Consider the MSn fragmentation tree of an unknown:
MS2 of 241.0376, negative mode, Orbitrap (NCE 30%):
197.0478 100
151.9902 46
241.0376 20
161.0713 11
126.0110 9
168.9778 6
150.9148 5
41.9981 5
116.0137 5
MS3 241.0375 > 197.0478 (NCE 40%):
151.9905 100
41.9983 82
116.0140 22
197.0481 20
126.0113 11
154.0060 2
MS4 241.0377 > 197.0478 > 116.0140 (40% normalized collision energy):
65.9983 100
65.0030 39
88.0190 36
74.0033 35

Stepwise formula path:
C10H10ClN2O3- -(CO2)-> C9H10ClN2O- -(C2H8ClN)-> C7H2NO-
Adduct	[M-H]-
Formula	C10H11ClN2O3
Smiles	CN(C)C(=O)Nc1ccc(C(=O)O)c(Cl)c1
